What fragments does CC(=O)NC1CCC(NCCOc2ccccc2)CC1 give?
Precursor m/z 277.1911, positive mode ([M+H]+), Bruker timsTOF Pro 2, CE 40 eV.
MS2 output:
77.0391   7 C6H5+
79.0548   27 C6H7+
81.0704   100 C6H9+
82.0653   2 C5H8N+
98.0969   73 C6H12N+
121.0652   3 C8H9O+
124.1123   4 C8H14N+
138.0918   6 C8H12NO+
140.1077   9 C8H14NO+
176.1076   5 C11H14NO+
218.1547   3 C14H20NO+
Collision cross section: 170.0
